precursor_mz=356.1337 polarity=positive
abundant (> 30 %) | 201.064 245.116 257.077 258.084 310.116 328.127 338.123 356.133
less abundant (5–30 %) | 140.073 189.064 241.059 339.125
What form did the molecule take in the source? [M+H]+. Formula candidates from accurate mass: C15H16F3N5O2 (+2.3 ppm), C11H23Cl2N7O2 (-7.3 ppm), C21H14FN5 (+8.7 ppm), C8H21F3N5O5P (+9.0 ppm); 74 CHNOPSFCl formulas within 10 ppm. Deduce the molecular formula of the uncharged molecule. C15H16F3N5O2. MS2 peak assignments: 338.123 C15H15F3N5O+, 201.064 C9H8F3N2+, 189.064 C8H8F3N2+. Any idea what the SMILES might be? O=C(Nc1ccccc1NCC(F)(F)F)c1cn(C2CCOC2)nn1. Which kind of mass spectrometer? Bruker timsTOF Pro 2. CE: 20 eV. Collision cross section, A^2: 179.6.
